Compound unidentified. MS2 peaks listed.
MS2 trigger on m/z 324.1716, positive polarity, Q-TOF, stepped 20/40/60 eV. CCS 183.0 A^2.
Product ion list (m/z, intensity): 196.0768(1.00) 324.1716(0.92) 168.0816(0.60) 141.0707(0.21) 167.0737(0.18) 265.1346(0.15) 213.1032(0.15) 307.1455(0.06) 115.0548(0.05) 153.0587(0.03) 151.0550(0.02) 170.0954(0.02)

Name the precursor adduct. [M+H]+
What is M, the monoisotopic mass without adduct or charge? 323.1634
Which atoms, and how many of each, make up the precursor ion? C19H22N3O2+
Fragment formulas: 265.1346 C17H17N2O+; 213.1032 C13H13N2O+; 196.0768 C13H10NO+; 168.0816 C12H10N+; 167.0737 C12H9N+
Fragment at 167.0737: C12H9N+
Going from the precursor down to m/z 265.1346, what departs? C2H5NO
What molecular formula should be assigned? C19H21N3O2
Q: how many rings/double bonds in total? 11
Which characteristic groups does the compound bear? amide; benzene ring; pyridine
Translate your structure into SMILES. Cc1nc(-c2ccccc2)ccc1C(=O)NC(CC(N)=O)C1CC1
